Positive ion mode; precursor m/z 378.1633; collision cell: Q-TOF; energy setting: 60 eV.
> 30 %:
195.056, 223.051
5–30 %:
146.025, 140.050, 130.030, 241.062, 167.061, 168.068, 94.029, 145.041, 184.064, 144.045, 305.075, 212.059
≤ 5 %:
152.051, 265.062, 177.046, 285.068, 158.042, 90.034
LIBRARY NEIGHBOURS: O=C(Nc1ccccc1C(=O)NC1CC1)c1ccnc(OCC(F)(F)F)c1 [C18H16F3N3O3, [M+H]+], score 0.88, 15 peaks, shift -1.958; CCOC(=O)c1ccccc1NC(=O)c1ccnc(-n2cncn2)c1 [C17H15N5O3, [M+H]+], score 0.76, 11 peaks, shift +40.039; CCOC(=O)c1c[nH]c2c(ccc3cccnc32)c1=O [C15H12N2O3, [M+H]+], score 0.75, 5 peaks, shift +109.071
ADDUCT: [M+H]+
FORMULA: C19H21F2N3O3
NAME: N-[2-(tert-butylcarbamoyl)phenyl]-2-(2,2-difluoroethoxy)pyridine-4-carboxamide
SMILES: CC(C)(C)NC(=O)c1ccccc1NC(=O)c1ccnc(OCC(F)F)c1
